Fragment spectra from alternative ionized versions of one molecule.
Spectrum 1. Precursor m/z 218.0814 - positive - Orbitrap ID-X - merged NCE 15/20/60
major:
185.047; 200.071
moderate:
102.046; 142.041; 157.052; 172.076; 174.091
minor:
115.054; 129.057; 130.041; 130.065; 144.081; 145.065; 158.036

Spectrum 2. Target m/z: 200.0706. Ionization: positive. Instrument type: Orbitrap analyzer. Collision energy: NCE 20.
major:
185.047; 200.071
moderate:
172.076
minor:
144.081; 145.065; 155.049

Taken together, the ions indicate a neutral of 217.0741 from 218.0814 as [M+H]+, 217.0739 from 200.0706 as [M+H-H2O]+.
Anyone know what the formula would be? C12H11NO3
Annotate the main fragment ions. from the [M+H]+ precursor, 200.071 C12H10NO2+, 185.047 C11H7NO2+, 172.076 C11H10NO+, 157.052 C10H7NO+, 142.041 C10H6O+
Predicted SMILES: COc1ccccc1-c1c[nH]cc1C(=O)O
What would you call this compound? 4-(2-methoxyphenyl)-1H-pyrrole-3-carboxylic acid
